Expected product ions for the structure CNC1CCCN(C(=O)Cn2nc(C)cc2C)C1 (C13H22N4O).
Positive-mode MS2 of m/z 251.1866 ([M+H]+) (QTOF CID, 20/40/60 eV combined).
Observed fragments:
m/z	height
109.0769	999
251.1877	786
233.1769	473
137.0719	335
84.0813	300
220.1457	213
168.1139	197
115.1238	133
82.0657	66
155.1188	61
125.1082	53
79.0546	42
166.0980	30
80.0500	20
